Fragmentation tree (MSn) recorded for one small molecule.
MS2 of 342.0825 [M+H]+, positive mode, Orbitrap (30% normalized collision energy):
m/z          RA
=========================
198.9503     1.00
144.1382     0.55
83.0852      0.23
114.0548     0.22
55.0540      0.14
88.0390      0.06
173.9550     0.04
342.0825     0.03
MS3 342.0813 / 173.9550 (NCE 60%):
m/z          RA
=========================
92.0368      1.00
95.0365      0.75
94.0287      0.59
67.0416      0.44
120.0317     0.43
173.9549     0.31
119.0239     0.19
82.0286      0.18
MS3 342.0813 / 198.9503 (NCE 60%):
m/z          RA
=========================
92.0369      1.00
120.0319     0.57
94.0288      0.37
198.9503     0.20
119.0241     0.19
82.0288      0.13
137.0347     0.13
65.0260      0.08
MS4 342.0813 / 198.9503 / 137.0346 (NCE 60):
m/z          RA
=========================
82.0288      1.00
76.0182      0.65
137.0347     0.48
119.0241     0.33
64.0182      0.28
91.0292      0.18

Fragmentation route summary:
C14H21BrN3O2+, minus C8H17NO gives C6H4BrN2O+
- Write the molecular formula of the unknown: C14H20BrN3O2
- Output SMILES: CC(C)CC1COCCN1C(=O)Nc1ccncc1Br
